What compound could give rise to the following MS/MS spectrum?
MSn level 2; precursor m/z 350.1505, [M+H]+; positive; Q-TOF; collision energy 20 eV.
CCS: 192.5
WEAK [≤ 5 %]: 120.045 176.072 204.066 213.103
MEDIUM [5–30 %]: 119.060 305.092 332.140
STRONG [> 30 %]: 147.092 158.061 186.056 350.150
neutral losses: H2O (water) to 332.140, C2H7N (dimethylamine or ethylamine) to 305.092
formula: C20H19N3O3
smiles: CCNC(=O)c1cccc(NC(=O)c2ccc3cc(OC)ccc3n2)c1
name: N-[3-(ethylcarbamoyl)phenyl]-6-methoxyquinoline-2-carboxamide
